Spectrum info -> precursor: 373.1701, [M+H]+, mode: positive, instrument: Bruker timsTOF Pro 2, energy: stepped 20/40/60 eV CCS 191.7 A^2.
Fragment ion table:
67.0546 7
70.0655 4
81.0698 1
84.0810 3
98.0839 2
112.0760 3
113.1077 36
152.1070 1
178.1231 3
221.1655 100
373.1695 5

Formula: C19H24N4O2S
Smiles: CC(c1nc(-c2cccs2)no1)N1CCN(C(=O)CC2C=CCC2)CC1
